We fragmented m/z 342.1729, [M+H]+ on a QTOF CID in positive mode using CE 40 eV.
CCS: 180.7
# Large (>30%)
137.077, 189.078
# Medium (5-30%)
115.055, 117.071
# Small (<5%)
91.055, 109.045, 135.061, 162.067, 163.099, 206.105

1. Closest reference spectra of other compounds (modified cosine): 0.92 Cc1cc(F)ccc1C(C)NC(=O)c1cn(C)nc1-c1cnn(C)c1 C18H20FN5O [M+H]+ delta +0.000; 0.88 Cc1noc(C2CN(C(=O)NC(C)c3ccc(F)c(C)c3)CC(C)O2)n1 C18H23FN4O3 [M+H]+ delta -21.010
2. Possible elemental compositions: C18H20FN5O (+1.3 ppm), C13H26F2N3O3P (-6.9 ppm), C20H23NO4 (+8.5 ppm); 37 CHNOPSFCl formulas within 10 ppm
3. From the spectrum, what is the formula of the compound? C18H20FN5O
4. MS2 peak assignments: 189.078 C9H9N4O+; 162.067 C8H8N3O+; 137.077 C9H10F+; 135.061 C9H8F+; 91.055 C7H7+
5. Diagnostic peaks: 109.045 = fluorobenzyl, 91.055 = benzyl/tropylium
6. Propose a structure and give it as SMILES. Cc1cc(F)ccc1C(C)NC(=O)c1c(C)nn(C)c1-n1cccn1
